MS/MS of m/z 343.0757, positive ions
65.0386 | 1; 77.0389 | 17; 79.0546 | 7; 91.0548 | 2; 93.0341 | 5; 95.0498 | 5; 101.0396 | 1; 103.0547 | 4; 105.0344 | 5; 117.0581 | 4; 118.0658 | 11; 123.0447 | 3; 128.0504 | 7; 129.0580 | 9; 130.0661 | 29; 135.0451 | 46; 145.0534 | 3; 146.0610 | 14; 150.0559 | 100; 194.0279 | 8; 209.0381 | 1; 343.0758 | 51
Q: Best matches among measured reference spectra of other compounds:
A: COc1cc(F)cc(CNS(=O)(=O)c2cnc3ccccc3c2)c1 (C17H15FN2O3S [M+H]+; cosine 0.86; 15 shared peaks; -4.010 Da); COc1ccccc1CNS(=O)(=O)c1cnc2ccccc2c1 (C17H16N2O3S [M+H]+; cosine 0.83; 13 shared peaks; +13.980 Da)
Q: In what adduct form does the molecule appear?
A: [M+H]+
Q: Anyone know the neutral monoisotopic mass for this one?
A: 342.0674
Q: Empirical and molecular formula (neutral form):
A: C17H14N2O4S
Q: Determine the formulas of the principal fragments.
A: 194.0279 C9H8NO2S+, 150.0559 C8H8NO2+, 135.0451 C8H7O2+, 130.0661 C9H8N+, 129.0580 C9H7N+, 128.0504 C9H6N+, 118.0658 C8H8N+, 77.0389 C6H5+
Q: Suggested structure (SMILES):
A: O=S(=O)(NCc1cccc2c1OCO2)c1cnc2ccccc2c1
Q: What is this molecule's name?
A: N-[(1,3-dioxaindan-4-yl)methyl]quinoline-3-sulfonamide
Q: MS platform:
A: Bruker timsTOF Pro 2
Q: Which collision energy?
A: 20/40/60 eV combined
Q: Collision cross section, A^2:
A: 167.0
